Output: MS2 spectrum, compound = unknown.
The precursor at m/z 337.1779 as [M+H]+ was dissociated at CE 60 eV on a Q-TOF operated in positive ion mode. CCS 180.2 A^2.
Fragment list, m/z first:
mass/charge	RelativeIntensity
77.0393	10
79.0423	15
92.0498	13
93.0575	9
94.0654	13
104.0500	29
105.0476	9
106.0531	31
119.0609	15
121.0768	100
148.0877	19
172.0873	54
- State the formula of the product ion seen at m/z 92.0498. C6H6N+
- Which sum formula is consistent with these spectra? C18H20N6O
- Which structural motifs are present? amide; benzene ring; pyridine
- 2D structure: CN(C)c1ccnc(C(=O)NCCc2nc(-c3ccccc3)n[nH]2)c1
